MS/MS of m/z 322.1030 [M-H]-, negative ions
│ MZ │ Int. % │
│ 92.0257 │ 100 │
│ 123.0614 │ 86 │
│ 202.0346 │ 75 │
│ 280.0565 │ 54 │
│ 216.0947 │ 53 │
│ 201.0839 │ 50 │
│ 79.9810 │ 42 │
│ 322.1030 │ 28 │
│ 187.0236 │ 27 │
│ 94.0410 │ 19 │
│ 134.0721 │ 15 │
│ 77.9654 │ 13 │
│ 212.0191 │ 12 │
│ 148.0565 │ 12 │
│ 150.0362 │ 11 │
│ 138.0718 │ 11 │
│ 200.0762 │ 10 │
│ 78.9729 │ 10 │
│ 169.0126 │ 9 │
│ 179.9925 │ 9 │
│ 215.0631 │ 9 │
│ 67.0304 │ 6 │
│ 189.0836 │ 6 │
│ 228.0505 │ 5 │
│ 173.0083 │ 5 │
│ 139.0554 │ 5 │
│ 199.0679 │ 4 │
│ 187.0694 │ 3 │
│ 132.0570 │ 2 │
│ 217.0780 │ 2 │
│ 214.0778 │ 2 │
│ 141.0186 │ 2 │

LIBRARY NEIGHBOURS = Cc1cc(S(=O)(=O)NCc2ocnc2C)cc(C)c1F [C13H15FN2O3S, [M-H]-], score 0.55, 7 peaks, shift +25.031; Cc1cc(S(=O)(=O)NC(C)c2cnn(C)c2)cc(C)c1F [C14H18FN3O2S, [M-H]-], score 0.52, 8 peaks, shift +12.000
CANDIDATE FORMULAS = C15H18FN3O2S (-0.3 ppm), C13H20F2NO4P (+1.5 ppm), C8H18F4N5O2P (-9.7 ppm); 53 CHNOPSFCl formulas within 10 ppm
FORMULA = C15H18FN3O2S
SMILES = n12ccnc1C(NS(=O)(=O)c1c(C)cc(F)cc1C)CC2C
INSTRUMENT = Bruker timsTOF Pro 2
COLLISION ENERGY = 40 eV
CCS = 171.3
